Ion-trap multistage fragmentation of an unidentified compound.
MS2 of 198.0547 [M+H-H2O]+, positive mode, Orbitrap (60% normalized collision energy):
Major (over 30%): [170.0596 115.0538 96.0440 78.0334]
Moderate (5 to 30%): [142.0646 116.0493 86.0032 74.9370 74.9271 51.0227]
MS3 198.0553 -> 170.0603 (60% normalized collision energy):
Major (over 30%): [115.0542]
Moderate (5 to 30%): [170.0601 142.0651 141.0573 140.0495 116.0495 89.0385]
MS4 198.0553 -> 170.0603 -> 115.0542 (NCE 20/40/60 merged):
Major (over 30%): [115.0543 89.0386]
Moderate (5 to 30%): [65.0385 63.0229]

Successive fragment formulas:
C12H8NO2+ -(CO)-> C11H8NO+ -(C2HNO)-> C9H7+
Formula: C12H9NO3
Name: 2-(pyridin-2-yloxy)benzoic acid
Smiles: c1cccc(Oc2ccccn2)c1C(=O)O
